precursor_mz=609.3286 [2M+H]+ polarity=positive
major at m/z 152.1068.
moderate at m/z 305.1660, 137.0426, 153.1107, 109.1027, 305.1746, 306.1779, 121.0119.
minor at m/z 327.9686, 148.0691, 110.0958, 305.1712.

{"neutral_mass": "304.1609", "formula": "C17H24N2OS", "fragments": "137.0426 C8H9S+, 121.0119 C7H5S+, 109.1027 C8H13+", "smiles": "CSc1ccc(CNC(=O)CC2CC3CCC(C2)N3)cc1", "instrument": "Bruker timsTOF Pro 2", "collision_energy": "60 eV", "ccs": "235.1"}
